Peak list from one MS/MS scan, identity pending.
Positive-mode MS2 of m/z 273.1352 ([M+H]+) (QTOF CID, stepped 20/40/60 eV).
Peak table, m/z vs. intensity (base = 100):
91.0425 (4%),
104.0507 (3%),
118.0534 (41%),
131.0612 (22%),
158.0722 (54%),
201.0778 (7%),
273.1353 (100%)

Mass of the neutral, [M+H]+ basis: 273.1352 - 1.0073 = 272.1279 Da
Exam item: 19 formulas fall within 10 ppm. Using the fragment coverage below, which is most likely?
C6H18ClFN8O +1.1 ppm, 10%
C11H17FN4O3 -2.0 ppm, 36%
C14H16N4O2 +2.2 ppm, 100%
C12H21N2O3P -3.9 ppm, 42%
C9H17ClN8 +5.3 ppm, 36%
Final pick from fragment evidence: C14H16N4O2, at +2.2 ppm, RDBE 9.
Given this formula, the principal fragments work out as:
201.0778 C10H9N4O+, loss of C4H8O
131.0612 C8H7N2+, loss of C6H10N2O2
118.0534 C7H6N2+, loss of C7H11N2O2
Matched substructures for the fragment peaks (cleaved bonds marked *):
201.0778 *c1nc(Cn2cnc3ccccc32)no1
131.0612 *Cn1cnc2ccccc21
118.0534 *n1cnc2ccccc21
In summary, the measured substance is COC(C)(C)c1nc(Cn2cnc3ccccc32)no1, of composition C14H16N4O2.
